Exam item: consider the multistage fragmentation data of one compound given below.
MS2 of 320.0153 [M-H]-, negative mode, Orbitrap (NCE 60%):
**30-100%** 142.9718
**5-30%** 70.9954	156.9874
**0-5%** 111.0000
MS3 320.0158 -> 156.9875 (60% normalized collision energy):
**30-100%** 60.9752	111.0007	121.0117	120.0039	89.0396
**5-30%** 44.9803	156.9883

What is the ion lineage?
C15H11ClNO3S- -(C8H5NO3)-> C7H6ClS-
{"formula": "C15H12ClNO3S", "smiles": "O=C(CSc1ccc(Cl)cc1)Nc1ccc2c(c1)OCO2"}
